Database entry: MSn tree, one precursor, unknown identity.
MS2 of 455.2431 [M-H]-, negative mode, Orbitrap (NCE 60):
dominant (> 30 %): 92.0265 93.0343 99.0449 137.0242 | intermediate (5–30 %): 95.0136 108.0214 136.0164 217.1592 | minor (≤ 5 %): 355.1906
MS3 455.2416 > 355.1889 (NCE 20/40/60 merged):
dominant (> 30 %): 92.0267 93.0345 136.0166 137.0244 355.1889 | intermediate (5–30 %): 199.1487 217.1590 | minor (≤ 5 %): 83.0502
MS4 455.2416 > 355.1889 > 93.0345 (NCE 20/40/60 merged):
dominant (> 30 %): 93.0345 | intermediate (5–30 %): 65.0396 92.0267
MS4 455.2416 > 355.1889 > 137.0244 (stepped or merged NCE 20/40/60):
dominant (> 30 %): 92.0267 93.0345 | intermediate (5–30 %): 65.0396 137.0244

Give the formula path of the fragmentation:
C27H35O6- -(C5H8O2)-> C22H27O4- -(C16H22O3)-> C6H5O-
C27H35O6- -(C5H8O2)-> C22H27O4- -(C15H22O)-> C7H5O3-
1. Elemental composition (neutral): C27H36O6
2. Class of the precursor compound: Prenol lipids / Sesquiterpenoids
3. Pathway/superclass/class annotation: Terpenoids > Sesquiterpenoids
4. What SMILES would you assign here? CC=C(C)C(=O)OC1C=C(C)CC(OC(=O)c2ccc(O)cc2)C2C1(C)CCC2(O)C(C)C
